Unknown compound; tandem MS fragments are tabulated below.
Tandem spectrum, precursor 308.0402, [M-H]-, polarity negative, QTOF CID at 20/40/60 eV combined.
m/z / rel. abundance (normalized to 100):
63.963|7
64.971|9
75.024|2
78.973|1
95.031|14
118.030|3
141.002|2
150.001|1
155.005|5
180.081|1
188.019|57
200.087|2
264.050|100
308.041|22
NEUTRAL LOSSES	CO2 (carbon dioxide) to 264.050
FORMULA	C14H12FNO4S
SMILES	O=C(O)c1cccc(S(=O)(=O)NCc2ccccc2F)c1
